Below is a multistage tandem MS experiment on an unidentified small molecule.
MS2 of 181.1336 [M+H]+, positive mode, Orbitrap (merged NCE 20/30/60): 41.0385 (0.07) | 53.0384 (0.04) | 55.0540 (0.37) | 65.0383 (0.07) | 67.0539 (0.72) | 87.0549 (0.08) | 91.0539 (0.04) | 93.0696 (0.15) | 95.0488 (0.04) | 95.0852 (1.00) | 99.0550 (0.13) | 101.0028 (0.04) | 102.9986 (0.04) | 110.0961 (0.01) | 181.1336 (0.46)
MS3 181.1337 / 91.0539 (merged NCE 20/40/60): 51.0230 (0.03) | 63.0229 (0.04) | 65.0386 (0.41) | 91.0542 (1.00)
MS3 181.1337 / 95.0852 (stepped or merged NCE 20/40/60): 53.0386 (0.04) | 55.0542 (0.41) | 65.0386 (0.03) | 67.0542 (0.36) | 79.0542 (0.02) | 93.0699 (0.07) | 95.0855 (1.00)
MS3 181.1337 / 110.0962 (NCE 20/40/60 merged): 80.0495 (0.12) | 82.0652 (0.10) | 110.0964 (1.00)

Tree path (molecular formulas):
C10H17N2O+, minus C3H10N2O gives C7H7+
C10H17N2O+, minus C3H6N2O gives C7H11+
C10H17N2O+, minus C3H5NO gives C7H12N+
1. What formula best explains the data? C10H16N2O
2. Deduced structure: C1COC(NC(C2CC2)C2CC2)=N1
3. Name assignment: Rilmenidine
